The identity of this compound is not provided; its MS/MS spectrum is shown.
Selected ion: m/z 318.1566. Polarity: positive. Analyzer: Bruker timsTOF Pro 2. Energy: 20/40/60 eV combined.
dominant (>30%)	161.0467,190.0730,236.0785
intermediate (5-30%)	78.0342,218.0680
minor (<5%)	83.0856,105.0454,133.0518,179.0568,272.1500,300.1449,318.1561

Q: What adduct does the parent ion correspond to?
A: [M+H]+
Q: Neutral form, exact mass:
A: 317.1488
Q: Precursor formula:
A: C15H20N5O3+
Q: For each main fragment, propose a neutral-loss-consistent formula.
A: 236.0785 C9H10N5O3+, 218.0680 C9H8N5O2+, 190.0730 C8H8N5O+, 161.0467 C7H5N4O+, 78.0342 C5H4N+
Q: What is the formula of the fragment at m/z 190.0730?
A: C8H8N5O+
Q: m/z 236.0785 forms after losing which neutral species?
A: C6H10
Q: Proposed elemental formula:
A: C15H19N5O3
Q: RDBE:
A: 9
Q: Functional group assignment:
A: carboxylic acid, amide, pyridine
Q: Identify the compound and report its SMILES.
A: Cn1nnc2c(C(=O)N(CC(=O)O)C3CCCCC3)ccnc21
